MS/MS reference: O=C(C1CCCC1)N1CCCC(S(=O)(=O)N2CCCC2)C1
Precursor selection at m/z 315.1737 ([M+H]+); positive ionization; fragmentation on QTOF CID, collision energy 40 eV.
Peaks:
84.082 → 999
180.139 → 110
219.116 → 69
72.082 → 36
69.072 → 29
